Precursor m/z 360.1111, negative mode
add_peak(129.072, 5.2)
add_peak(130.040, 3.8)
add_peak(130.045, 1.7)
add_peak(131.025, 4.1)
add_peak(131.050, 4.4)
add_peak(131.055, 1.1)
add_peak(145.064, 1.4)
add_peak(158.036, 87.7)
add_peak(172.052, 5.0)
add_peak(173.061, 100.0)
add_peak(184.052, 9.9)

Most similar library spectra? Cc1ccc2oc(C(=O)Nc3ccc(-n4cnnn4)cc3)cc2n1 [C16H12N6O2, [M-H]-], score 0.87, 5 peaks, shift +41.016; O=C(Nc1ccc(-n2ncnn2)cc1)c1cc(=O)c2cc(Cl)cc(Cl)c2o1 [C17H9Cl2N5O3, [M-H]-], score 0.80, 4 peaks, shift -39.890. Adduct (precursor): [M-H]-. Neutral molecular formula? C19H15N5O3. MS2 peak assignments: 173.061 C11H9O2-, 131.050 C9H7O-, 130.040 C7H4N3-, 129.072 C10H9-. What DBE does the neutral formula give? 15. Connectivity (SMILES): O=c1cc(C(=O)Nc2ccc(-n3ncnn3)cc2)oc2c(C)c(C)ccc12. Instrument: Bruker timsTOF Pro 2. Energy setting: 40 eV. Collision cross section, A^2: 191.5.
